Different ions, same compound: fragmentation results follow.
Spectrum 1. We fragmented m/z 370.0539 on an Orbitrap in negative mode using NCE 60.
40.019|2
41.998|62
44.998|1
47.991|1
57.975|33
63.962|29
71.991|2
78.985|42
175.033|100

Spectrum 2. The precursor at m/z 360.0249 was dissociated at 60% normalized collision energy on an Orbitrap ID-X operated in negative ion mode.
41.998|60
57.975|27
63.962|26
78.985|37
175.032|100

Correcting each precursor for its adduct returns 325.0557 from 370.0539 as [M+HCOO]-, 325.0555 from 360.0249 as [M+Cl]-.
1. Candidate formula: C13H15N3O3S2
2. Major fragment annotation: from the [M+HCOO]- precursor, 175.033 C9H7N2S-; 78.985 CH3O2S-; 63.962 O2S-; 57.975 CNS-; 41.998 CNO-
3. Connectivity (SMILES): CS(=O)(=O)CCNC(=O)Nc1cc(-c2ccccc2)ns1
4. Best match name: 3-(2-methanesulfonylethyl)-1-(3-phenyl-1,2-thiazol-5-yl)urea
